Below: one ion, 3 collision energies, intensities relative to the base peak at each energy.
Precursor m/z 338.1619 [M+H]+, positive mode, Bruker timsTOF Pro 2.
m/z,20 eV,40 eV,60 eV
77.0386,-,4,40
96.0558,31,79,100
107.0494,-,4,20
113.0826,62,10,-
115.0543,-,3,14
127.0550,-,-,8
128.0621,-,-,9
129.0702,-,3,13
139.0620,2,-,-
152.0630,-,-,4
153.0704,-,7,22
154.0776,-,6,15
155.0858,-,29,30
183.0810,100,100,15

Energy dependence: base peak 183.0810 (C13H11O+) at low CE -> 96.0558 (C4H6N3+) at high CE.
Fragments: 183.0810 C13H11O+; 155.0858 C12H11+; 154.0776 C12H10+; 153.0704 C12H9+; 113.0826 C4H9N4+; 107.0494 C7H7O+; 96.0558 C4H6N3+; 77.0386 C6H5+
Formula: C18H19N5O2
Smiles: CC(NC(=O)NCc1ccc(Oc2ccccc2)cc1)c1nc[nH]n1
